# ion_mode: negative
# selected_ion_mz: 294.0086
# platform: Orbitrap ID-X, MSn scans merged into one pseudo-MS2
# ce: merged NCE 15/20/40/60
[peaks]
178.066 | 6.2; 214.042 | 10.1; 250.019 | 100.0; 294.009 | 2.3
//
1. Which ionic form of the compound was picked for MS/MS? [M-H]-
2. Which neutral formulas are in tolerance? C9H11Cl2F4NO (+1.7 ppm), C8H5F4N5OS (+2.7 ppm), C14H11Cl2NO2 (-2.7 ppm), C7H16Cl2FN3S2 (+4.1 ppm); 28 CHNOPSFCl formulas within 5 ppm
3. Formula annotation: C14H11Cl2NO2
4. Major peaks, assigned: 250.019 C13H10Cl2N-; 214.042 C13H9ClN-; 178.066 C13H8N-
5. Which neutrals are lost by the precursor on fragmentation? CO2 (carbon dioxide) to 250.019
6. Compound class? Benzenoids > Benzene and substituted derivatives > Halobenzenes
7. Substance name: diclofenac
8. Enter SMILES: O=C(O)Cc1ccccc1Nc1c(Cl)cccc1Cl
